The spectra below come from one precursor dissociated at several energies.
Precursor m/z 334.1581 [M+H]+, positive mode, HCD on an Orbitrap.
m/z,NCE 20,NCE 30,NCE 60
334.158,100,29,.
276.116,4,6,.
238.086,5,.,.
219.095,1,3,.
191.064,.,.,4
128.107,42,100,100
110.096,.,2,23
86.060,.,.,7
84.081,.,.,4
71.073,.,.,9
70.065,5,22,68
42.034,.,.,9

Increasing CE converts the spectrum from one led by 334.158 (C17H24N3O2S+) to one led by 128.107 (C7H14NO+).
1. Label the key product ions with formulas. 128.107 C7H14NO+; 110.096 C7H12N+; 70.065 C4H8N+
2. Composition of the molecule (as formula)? C17H23N3O2S
3. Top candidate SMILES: CC1CN(CC(=O)Nc2sc3c(c2C#N)CCCC3)CC(C)O1
